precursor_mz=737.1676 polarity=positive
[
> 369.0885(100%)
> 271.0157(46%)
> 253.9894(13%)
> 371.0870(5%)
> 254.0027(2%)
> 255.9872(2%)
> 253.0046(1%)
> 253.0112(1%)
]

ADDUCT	[2M+H]+
FORMULA	C16H18Cl2N4O2
SMILES	CCC1(NC(=O)c2nc(C)n(-c3c(Cl)cccc3Cl)n2)CCOC1
INSTRUMENT	Bruker timsTOF Pro 2
COLLISION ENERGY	20/40/60 eV combined
CCS	259.0
